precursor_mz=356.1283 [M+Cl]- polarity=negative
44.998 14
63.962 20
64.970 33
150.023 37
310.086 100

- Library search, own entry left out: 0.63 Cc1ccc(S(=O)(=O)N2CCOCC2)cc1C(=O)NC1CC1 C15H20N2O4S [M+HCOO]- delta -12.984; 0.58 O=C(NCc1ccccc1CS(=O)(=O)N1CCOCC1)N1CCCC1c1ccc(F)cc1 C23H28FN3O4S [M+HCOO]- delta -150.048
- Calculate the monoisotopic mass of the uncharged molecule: 321.1590
- Candidate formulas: C18H19N5O (-0.2 ppm), C10H23N7O3S (+1.8 ppm), C15H28FNOS2 (-2.3 ppm), C13H19F4N5 (+3.9 ppm), C15H25F2NO2S (+4.6 ppm); 13 CHNOPSFCl formulas within 5 ppm
- Molecular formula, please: C18H19N5O
- Does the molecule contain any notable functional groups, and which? urea; benzene ring
- Proposed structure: c1ccc(C(NC(=O)NCCn2nccn2)c2ccccc2)cc1
- MS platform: Orbitrap ID-X
- Energy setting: stepped or merged NCE 15/20/60
